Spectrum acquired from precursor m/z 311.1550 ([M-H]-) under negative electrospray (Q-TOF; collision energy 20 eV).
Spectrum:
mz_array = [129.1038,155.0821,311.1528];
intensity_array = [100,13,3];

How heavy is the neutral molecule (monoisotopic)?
312.1620
Best-fit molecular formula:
C14H24N4O2S
Ion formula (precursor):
C14H23N4O2S-
Annotated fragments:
155.0821 C7H11N2O2-, 129.1038 C6H13N2O-
Annotation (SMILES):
CCC(NC(=O)NCC(=O)NCC(C)C)c1nc(C)cs1
